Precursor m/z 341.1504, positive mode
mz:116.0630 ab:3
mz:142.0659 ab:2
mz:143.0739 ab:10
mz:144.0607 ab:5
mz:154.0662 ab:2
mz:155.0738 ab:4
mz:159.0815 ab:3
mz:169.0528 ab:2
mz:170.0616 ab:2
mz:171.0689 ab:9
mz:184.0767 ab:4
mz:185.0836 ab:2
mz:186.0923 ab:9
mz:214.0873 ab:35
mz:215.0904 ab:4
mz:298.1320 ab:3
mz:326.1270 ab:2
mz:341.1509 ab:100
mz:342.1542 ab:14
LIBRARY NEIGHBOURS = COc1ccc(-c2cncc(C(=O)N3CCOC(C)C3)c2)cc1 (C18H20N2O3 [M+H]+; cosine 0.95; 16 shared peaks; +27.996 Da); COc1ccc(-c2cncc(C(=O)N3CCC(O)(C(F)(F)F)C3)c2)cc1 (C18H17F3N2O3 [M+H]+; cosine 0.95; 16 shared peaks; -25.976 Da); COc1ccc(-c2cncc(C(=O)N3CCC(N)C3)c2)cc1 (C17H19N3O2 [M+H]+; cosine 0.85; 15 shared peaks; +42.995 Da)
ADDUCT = [M+H]+
CANDIDATE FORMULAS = C19H26ClFS (+1.0 ppm), C19H20N2O4 (+2.4 ppm), C14H26FO6P (-5.8 ppm), C19H23ClF2O (+7.6 ppm); 62 CHNOPSFCl formulas within 10 ppm
FORMULA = C19H20N2O4
FRAGMENTS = 214.0873 C13H12NO2+, 186.0923 C12H12NO+, 143.0739 C10H9N+
SMILES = COc1ccc(-c2cncc(C(=O)N3CCC(C)(C(=O)O)C3)c2)cc1
INSTRUMENT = Bruker timsTOF Pro 2
COLLISION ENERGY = 20/40/60 eV combined
CCS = 188.0
